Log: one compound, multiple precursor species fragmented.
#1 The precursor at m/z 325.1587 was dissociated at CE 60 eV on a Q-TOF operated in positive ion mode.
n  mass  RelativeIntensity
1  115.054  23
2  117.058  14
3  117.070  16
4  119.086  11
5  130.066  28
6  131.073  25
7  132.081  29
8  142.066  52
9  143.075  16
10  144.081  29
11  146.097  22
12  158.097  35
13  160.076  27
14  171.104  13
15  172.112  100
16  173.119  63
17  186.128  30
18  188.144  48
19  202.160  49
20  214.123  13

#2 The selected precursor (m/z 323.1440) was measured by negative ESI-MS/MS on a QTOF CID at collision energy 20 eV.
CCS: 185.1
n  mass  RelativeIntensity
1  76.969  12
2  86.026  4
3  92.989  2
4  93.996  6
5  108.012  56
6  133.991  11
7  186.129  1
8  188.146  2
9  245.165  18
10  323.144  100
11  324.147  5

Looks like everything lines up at 324.1514 from 325.1587 as [M+H]+; 324.1513 from 323.1440 as [M-H]- neutral.
formula: C16H24N2O3S
fragments: from the [M+H]+ precursor, 202.160 C14H20N+; 188.144 C13H18N+; 172.112 C12H14N+; 158.097 C11H12N+; 142.066 C10H8N+
smiles: CNS(=O)(=O)CC(=O)N1CCc2ccc(C(C)(C)C)cc2C1
name: 2-(7-tert-butyl-1,2,3,4-tetrahydroisoquinolin-2-yl)-N-methyl-2-oxoethane-1-sulfonamide
